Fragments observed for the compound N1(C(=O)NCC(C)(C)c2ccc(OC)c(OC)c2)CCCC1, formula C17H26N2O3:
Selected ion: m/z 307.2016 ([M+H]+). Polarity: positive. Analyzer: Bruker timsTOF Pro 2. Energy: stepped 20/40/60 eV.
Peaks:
**major [30-100%]** 98.061 [C5H8NO+]; 115.088 [C5H11N2O+]; 151.076; 193.123 [C12H17O2+]; 307.203 [C17H27N2O3+]
**moderate [5-30%]** 138.069 [C8H10O2+]; 169.135 [C9H17N2O+]
CCS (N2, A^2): 173.4
